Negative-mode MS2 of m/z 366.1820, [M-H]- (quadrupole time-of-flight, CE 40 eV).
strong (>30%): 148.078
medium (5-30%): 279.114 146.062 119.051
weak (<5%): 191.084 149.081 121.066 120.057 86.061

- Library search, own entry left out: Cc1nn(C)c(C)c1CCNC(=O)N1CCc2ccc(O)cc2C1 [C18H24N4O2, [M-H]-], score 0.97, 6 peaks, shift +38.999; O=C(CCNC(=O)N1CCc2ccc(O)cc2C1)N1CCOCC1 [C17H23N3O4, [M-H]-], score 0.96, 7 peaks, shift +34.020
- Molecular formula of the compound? C21H25N3O3
- Fragmentation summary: 279.114 C17H15N2O2-; 148.078 C9H10NO-; 146.062 C9H8NO-; 119.051 C8H7O-
- Structure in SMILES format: CN(C)C(=O)CC(NC(=O)N1CCc2ccc(O)cc2C1)c1ccccc1
